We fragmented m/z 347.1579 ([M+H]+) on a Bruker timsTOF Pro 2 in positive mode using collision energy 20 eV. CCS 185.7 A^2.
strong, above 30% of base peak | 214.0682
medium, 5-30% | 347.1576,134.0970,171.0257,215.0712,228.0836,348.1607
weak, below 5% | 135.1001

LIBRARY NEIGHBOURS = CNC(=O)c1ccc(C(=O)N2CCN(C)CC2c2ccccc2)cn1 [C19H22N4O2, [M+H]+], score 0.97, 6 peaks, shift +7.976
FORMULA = C19H20F2N2O2
FRAGMENTS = 228.0836 C11H12F2NO2+; 214.0682 C10H10F2NO2+; 171.0257 C8H5F2O2+
SMILES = CN1CCN(C(=O)c2ccc(OC(F)F)cc2)C(c2ccccc2)C1
